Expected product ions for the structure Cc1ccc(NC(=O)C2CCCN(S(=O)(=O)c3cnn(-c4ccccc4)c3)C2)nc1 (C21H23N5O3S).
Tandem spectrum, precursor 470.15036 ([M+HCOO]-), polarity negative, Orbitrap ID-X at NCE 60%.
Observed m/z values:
44.99811	131
107.06168	999
143.06194	585
